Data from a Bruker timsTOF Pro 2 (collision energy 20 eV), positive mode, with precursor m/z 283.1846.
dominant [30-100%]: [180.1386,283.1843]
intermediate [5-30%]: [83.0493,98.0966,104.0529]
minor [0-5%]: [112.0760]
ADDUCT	[M+H]+
NEUTRAL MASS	282.1766
PRECURSOR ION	C15H27N2OS+
FRAGMENTS	180.1386 C11H18NO+, 104.0529 C4H10NS+, 98.0966 C6H12N+, 83.0493 C5H7O+
FORMULA	C15H26N2OS
SMILES	CC1CC1C(=O)NCC1(N2CCSCC2)CCCC1
